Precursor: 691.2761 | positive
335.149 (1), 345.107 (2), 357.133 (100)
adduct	[2M+Na]+
formula	C19H18N4O2
fragments	357.133 C19H18N4NaO2+
instrument	Bruker timsTOF Pro 2
collision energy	20 eV
ccs	252.0
